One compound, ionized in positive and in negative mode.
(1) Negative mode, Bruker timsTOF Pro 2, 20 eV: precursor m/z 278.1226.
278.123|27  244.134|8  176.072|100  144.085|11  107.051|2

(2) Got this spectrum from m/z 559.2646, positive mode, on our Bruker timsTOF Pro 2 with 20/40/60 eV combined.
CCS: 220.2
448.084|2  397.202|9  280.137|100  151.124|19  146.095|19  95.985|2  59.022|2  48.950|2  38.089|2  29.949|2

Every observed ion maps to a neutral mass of 279.1299 from 278.1226 as [M-H]-; 279.1287 from 559.2646 as [2M+H]+.
{"formula": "C15H21NO2S", "fragments": "from the [M-H]- precursor, 244.134 C15H18NO2-; 176.072 C10H10NO2-; 144.085 C7H14NS-", "smiles": "Cc1ccc(O)c(C(=O)N2CCSC(C)(C)CC2)c1"}
